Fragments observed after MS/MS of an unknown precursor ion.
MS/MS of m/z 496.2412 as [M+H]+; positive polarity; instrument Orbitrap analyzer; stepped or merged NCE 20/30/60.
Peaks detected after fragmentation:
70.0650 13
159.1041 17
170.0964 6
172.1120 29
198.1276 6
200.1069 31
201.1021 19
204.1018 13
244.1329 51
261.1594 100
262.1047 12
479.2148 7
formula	C25H32F3N3O4
name	Silodosin
smiles	CC(Cc1cc2c(c(C(N)=O)c1)N(CCCO)CC2)NCCOc1ccccc1OCC(F)(F)F
